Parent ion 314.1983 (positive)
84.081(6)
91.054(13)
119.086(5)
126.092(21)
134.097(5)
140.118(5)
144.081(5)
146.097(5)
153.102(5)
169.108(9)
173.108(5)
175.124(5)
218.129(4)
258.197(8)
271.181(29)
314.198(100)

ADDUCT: [M+H]+
FORMULA: C17H23N5O
FRAGMENTS: 126.092 C7H12NO+; 119.086 C9H11+; 91.054 C7H7+; 84.081 C5H10N+
DIAGNOSTIC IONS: 91.054 = benzyl/tropylium
SMILES: O=C(Cn1nnnc1CCCc1ccccc1)NCC1CCC1
INSTRUMENT: Bruker timsTOF Pro 2
COLLISION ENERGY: 20 eV
CCS: 179.3
